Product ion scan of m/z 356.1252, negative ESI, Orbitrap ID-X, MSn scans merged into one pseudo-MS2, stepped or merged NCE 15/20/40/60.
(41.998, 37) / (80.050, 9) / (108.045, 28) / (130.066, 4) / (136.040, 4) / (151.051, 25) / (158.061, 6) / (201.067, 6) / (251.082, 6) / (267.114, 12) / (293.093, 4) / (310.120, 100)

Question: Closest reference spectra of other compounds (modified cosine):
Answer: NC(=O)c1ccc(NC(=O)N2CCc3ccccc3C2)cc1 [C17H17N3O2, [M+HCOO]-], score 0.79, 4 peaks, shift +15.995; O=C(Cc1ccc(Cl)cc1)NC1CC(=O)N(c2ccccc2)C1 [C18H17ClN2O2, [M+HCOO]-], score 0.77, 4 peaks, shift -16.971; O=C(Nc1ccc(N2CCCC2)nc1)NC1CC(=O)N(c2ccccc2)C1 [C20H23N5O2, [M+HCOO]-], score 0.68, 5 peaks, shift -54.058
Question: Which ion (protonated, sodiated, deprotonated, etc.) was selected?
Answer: [M+HCOO]-
Question: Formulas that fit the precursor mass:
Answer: C17H17N3O3 (0.0 ppm), C9H21N5O5S (+2.1 ppm), C11H18N7O2P (+3.3 ppm); 18 CHNOPSFCl formulas within 5 ppm
Question: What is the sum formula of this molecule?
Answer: C17H17N3O3
Question: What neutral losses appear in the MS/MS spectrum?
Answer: CH2O2 (formic acid from the adduct) to 310.120
Question: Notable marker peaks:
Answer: 41.998 = cyanate
Question: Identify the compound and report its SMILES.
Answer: c1ccc2c(c1)CC(C(N)=O)N(C(=O)c1cc(C)[nH]c(=O)c1)C2
